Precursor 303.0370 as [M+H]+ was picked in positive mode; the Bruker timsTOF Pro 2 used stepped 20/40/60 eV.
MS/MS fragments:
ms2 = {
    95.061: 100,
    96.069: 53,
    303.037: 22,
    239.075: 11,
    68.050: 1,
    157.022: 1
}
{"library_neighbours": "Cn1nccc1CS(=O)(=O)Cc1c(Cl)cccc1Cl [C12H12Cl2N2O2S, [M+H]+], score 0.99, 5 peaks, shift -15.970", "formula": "C12H12ClFN2O2S", "precursor_ion": "C12H13ClFN2O2S+", "smiles": "Cn1nccc1CS(=O)(=O)Cc1c(F)cccc1Cl", "name": "5-{[(2-chloro-6-fluorophenyl)methanesulfonyl]methyl}-1-methyl-1H-pyrazole"}
